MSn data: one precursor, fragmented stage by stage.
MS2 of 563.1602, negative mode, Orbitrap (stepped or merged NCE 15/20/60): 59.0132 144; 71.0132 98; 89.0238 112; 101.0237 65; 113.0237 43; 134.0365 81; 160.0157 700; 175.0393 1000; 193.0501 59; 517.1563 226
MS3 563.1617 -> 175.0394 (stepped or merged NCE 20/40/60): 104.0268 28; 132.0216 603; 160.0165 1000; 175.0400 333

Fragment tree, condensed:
C23H31O16- -(C13H24O13)-> C10H7O3-
Adduct: [M+HCOO]-
Formula: C22H30O14
Class: Cinnamic acids and derivatives / Hydroxycinnamic acids and derivatives
Smiles: COc1cc(C=CC(=O)OC2C(O)C(CO)OC2(CO)OC2OC(CO)C(O)C(O)C2O)ccc1O
Name: Sibiricose A5
